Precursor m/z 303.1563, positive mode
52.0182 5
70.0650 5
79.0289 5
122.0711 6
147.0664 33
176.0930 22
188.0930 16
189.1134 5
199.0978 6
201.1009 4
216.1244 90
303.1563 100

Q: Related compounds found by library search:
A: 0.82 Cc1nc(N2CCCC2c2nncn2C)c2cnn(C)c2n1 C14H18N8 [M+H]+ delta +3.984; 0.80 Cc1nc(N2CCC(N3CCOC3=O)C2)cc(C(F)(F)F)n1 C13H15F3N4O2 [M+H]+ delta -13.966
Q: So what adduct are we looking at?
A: [M+H]+
Q: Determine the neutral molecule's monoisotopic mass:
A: 302.1491
Q: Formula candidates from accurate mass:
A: C14H18N6O2 (-0.3 ppm), C16H21F3O2 (-1.1 ppm), C14H26N2OS2 (+1.2 ppm), C9H19ClN10 (+2.5 ppm), C9H18F4N6O (+4.0 ppm); 15 CHNOPSFCl formulas within 5 ppm
Q: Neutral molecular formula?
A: C14H18N6O2
Q: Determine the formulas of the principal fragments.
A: 216.1244 C11H14N5+, 199.0978 C11H11N4+, 188.0930 C9H10N5+, 176.0930 C8H10N5+, 147.0664 C7H7N4+, 79.0289 C4H3N2+, 70.0650 C4H8N+, 52.0182 C3H2N+
Q: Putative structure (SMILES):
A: N1(C2CCN(c3nc(C)nc4c3cnn4C)C2)CCOC1=O
Q: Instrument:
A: Orbitrap ID-X, MSn scans merged into one pseudo-MS2
Q: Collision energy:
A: merged NCE 20/40/60
